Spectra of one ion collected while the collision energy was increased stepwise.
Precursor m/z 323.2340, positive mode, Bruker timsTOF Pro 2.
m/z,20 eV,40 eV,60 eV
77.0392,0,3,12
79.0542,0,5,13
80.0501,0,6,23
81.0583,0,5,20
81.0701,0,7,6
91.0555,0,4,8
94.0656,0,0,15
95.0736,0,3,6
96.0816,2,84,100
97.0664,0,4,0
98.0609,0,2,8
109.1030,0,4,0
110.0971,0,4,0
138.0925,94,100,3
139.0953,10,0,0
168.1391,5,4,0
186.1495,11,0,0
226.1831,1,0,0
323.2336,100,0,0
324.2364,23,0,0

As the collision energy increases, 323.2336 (C18H31N2O3+) gives way to 96.0816 (C6H10N+) as the dominant ion.
- Determine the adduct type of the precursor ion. [M+H]+
- Molecular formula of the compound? C18H30N2O3
- Can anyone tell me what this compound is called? 2-cyclooctyl-N-[2-(3,5-dimethyl-1,2-oxazol-4-yl)propan-2-yl]-2-hydroxyacetamide
- Annotated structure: Cc1noc(C)c1C(C)(C)NC(=O)C(O)C1CCCCCCC1
